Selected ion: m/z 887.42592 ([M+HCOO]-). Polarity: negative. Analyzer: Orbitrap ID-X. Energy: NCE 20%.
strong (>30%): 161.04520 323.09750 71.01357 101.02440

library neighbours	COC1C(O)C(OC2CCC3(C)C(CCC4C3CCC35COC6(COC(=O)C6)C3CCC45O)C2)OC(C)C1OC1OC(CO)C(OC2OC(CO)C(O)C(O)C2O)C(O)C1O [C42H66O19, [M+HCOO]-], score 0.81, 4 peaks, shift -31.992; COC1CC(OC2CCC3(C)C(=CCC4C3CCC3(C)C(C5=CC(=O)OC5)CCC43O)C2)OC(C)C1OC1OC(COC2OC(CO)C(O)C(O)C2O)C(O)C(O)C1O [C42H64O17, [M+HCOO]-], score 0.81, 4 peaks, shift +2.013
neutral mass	842.4300
formula	C42H66O17
class	Steroid lactones
np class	Terpenoids / Steroids / Cardenolides
groups	lactone; alcohol; methoxy; glycoside; steroid-type tetracycle
smiles	C1(CO)OC(OCC2OC(OC3C(C)OC(OC4CCC5(C)C(CCC6C5CCC5(C)C(C7=CC(=O)OC7)CCC65O)C4)CC3OC)C(O)C(O)C2O)C(O)C(O)C1O
name	Echujin
main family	Apocynaceae
